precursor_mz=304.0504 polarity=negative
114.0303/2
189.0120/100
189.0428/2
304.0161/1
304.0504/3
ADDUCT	[M-H]-
FORMULA	C12H11N5O3S
FRAGMENTS	189.0120 C9H5N2OS-
SMILES	COc1nonc1NC(=O)CSc1nc2ccccc2[nH]1
INSTRUMENT	Orbitrap ID-X
COLLISION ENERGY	NCE 15
